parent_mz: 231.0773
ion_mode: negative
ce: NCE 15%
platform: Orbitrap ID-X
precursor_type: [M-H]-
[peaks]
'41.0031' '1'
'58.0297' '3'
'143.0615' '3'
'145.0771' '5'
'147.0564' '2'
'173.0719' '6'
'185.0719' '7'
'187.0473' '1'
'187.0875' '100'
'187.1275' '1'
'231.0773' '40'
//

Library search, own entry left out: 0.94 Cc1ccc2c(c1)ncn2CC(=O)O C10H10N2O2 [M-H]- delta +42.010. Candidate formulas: C12H12N2O3 (-0.9 ppm), C8H16F3O2P (+2.5 ppm), C7H12F4N2O2 (+4.7 ppm); 8 CHNOPSFCl formulas within 5 ppm. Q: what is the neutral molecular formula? C12H12N2O3. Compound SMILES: CC(=O)Nc1cccc2c1ccn2CC(=O)O. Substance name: 2-(4-acetamido-1H-indol-1-yl)acetic acid.
